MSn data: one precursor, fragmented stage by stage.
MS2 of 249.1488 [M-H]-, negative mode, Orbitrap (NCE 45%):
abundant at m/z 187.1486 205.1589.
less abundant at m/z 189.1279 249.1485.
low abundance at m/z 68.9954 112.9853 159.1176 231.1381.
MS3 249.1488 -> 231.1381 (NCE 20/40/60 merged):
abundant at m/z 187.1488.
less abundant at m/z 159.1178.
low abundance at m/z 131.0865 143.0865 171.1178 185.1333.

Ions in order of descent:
C15H21O3- -(H2O)-> C15H19O2-
FORMULA	C15H22O3
CLASS	Prenol lipids / Sesquiterpenoids
SMILES	CC1CCC2C(C(=O)O)=CC3(O)CC(C)(C)CC123
